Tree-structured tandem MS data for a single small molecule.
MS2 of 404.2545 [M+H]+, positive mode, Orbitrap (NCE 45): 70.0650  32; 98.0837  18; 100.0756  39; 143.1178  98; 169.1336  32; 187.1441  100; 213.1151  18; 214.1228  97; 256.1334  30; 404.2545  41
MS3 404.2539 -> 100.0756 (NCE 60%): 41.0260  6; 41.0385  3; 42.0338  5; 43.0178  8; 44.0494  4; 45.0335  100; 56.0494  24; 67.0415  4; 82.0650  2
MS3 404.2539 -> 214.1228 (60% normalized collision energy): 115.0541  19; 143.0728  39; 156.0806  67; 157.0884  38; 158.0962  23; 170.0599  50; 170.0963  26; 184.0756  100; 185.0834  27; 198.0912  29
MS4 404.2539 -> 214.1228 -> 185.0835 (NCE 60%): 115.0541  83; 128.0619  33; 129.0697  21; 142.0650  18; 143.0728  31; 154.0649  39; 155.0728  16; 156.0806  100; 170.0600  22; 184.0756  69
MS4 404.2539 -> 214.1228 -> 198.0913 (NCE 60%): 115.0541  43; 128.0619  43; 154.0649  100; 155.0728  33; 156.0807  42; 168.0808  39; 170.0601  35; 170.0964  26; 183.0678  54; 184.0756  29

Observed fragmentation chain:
C22H34N3O4+ -(C17H24N2O3)-> C5H10NO+
C22H34N3O4+ -(C8H18N2O3)-> C14H16NO+ -(C2H5)-> C12H11NO+
C22H34N3O4+ -(C8H18N2O3)-> C14H16NO+ -(CH4)-> C13H12NO+
Which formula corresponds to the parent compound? C22H33N3O4. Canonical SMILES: CCn1c(C)c(C(C)=O)c2cc(OCC(O)CN3CCN(CCO)CC3)ccc21.
